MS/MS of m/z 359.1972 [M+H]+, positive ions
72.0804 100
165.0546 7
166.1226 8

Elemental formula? C20H26N2O4
What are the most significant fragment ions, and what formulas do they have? 166.1226 C10H16NO+; 165.0546 C9H9O3+; 72.0804 C4H10N+
Canonical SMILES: COc1ccc(C(=O)NCc2ccc(OCCN(C)C)cc2)cc1OC
Record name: Itopride
Instrument: Orbitrap ID-X
Collision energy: NCE 30
